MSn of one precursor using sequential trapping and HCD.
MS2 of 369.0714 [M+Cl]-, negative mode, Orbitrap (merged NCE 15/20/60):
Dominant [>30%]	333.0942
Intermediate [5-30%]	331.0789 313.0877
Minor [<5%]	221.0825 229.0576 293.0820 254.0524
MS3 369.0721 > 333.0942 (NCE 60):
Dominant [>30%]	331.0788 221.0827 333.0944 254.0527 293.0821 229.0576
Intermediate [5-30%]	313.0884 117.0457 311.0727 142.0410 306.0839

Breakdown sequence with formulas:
C19H12ClF2N4- -(ClH)-> C19H11F2N4-
formula	C19H12F2N4
class	Pyrimidines and pyrimidine derivatives
smiles	Fc1ccc(Nc2nc(-c3ccncc3)nc3ccccc23)cc1F
